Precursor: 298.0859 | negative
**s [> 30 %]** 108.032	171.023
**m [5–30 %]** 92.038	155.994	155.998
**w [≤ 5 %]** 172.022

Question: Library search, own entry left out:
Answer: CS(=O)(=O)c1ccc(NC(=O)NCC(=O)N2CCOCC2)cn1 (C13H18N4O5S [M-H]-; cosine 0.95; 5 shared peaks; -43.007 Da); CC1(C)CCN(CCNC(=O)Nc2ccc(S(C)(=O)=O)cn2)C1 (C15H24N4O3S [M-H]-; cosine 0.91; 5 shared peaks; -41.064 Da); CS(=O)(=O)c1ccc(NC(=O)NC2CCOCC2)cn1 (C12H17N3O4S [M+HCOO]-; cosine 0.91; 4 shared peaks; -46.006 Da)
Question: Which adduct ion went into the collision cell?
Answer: [M-H]-
Question: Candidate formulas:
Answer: C11H19ClFNO5 (-1.3 ppm), C12H17N3O4S (-2.7 ppm), C18H12F3N (+3.3 ppm), C14H19Cl2N3 (-8.1 ppm); 43 CHNOPSFCl formulas within 10 ppm
Question: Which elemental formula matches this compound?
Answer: C12H17N3O4S
Question: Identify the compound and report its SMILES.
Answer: CS(=O)(=O)c1ccc(NC(=O)NCC2CCCO2)cn1
Question: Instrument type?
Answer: Bruker timsTOF Pro 2
Question: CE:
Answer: 40 eV
Question: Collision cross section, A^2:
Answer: 193.8
